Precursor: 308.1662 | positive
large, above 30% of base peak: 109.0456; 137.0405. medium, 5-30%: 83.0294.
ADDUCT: [M+H]+
FORMULA: C17H22FNO3
PRECURSOR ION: C17H23FNO3+
RDBE: 7
SMILES: Cc1cc(C(=O)N2CCCC(C(C)(C)C(=O)O)C2)ccc1F
NAME: 2-[1-(4-fluoro-3-methylbenzoyl)piperidin-3-yl]-2-methylpropanoic acid
INSTRUMENT: Bruker timsTOF Pro 2
COLLISION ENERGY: 60 eV
CCS: 170.0
